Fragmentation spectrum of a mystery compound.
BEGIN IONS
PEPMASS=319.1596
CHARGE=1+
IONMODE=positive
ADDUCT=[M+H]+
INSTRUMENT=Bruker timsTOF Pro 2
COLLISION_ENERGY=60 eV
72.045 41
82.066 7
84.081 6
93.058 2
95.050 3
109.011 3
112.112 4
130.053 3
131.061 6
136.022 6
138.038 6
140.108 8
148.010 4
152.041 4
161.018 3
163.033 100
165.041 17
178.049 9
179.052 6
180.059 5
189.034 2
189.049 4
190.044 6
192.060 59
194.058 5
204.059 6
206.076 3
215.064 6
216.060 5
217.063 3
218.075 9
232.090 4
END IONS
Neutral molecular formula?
C16H22N4OS
Identify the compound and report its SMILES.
Cc1sc2ncnc(N3CCC(C(=O)N(C)C)CC3)c2c1C
Library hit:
1-{5,6-dimethylthieno[2,3-d]pyrimidin-4-yl}-N,N-dimethylpiperidine-4-carboxamide
